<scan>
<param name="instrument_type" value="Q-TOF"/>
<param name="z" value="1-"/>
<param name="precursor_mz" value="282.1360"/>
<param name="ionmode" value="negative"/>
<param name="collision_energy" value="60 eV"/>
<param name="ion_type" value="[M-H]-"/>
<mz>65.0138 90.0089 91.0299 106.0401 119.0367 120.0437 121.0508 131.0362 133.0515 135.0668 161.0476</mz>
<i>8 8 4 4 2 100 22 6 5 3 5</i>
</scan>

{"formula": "C15H17N5O", "smiles": "c1(C#N)c(C)nn(CC(=O)Nc2cc(C)ccc2C)c1N"}
